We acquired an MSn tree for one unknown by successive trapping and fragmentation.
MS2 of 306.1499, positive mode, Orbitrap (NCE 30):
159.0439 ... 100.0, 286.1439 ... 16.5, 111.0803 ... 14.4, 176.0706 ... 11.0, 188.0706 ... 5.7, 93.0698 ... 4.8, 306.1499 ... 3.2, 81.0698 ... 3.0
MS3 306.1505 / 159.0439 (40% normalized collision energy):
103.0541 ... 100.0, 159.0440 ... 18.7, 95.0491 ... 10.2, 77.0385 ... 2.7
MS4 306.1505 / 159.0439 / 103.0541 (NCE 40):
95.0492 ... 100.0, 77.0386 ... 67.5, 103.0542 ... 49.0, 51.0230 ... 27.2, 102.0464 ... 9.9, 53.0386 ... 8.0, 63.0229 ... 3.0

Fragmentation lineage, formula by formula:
C17H21FNO3+, minus C7H14FNO gives C10H7O2+, minus C2O2 gives C8H7+
Anyone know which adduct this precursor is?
[M+H]+
Formula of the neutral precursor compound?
C17H20FNO3
Connectivity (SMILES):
Cc1cccc2oc(C(=O)NCC3(CF)CCOCC3)cc12
